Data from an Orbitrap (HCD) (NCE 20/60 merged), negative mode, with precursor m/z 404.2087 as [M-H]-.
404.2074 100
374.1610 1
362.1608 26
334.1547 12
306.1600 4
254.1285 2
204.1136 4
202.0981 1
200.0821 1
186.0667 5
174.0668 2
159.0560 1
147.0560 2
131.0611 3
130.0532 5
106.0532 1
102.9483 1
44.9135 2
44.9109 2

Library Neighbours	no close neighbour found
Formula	C23H27N5O2
Precursor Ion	C23H26N5O2-
Neutral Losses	C3H6 (propene) to 362.1608
Smiles	Cc1nc2ccc(C(=O)N3CCC4(CC3)CC(=O)c3c(cnn3C(C)C)C4)cc2[nH]1
